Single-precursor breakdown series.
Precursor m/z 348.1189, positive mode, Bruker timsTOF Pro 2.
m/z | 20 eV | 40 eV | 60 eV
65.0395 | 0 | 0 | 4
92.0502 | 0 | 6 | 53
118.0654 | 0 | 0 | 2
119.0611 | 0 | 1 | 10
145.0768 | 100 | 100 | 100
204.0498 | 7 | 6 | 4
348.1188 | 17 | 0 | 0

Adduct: [M+H]+
Fragments: 145.0768 C9H9N2+
Formula: C15H12F3N7
Smiles: CC(Nc1cc(C(F)(F)F)nc2ncnn12)c1nc2ccccc2[nH]1
